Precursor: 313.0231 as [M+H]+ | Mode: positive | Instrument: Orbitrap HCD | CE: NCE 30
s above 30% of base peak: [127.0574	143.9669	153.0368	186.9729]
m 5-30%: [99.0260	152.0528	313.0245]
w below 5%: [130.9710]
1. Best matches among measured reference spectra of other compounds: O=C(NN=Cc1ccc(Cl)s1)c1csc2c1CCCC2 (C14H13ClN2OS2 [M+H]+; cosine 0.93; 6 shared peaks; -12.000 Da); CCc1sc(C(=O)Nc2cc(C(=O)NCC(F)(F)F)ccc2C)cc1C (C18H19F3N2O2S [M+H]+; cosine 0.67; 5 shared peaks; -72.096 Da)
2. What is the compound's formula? C13H13ClN2OS2
3. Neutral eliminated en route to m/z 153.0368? C5H5ClN2S
4. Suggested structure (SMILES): CCc1c(C(=O)NN=Cc2ccc(Cl)s2)csc1C
